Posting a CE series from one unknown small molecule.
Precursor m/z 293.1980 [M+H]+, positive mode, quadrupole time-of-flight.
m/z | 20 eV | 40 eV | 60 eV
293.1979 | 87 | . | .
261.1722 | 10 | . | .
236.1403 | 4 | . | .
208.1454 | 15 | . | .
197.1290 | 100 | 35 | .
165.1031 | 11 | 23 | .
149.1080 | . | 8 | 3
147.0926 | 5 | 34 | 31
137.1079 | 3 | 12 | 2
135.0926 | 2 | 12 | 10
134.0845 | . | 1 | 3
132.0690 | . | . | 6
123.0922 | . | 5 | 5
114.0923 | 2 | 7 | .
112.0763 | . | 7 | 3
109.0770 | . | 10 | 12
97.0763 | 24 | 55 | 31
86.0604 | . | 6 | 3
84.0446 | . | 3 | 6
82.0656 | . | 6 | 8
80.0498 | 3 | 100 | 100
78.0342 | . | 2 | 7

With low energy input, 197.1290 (C10H17N2O2+) is the prominent product ion; with high energy input, 80.0498 (C5H6N+) is.
- MS2 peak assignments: 208.1454 C11H18N3O+; 197.1290 C10H17N2O2+; 165.1031 C9H13N2O+; 147.0926 C9H11N2+; 137.1079 C8H13N2+; 135.0926 C8H11N2+; 109.0770 C6H9N2+; 97.0763 C5H9N2+
- Which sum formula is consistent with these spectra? C15H24N4O2
- Proposed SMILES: COC1CC(c2nc(C)c(C)[nH]2)N(CC(=O)NC2CC2)C1
